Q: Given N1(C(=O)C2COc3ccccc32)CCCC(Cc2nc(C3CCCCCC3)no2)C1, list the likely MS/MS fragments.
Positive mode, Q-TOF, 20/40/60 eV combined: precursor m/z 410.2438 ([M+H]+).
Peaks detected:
+++ > 30 % | 91.055 119.050 126.092 139.124 410.245
++ 5–30 % | 264.207
+ ≤ 5 % | 80.050 83.050 108.081 109.065
